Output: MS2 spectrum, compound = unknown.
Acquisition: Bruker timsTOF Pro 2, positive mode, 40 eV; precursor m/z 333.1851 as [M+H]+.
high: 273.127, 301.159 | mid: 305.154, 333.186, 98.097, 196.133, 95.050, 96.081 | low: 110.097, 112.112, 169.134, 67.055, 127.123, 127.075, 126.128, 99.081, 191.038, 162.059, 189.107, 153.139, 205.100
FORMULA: C15H28N2O4S
SMILES: COC(=O)C1(CS(=O)(=O)N2CCC(CCN(C)C)C2)CCC1
NAME: methyl 1-[({3-[2-(dimethylamino)ethyl]pyrrolidin-1-yl}sulfonyl)methyl]cyclobutane-1-carboxylate
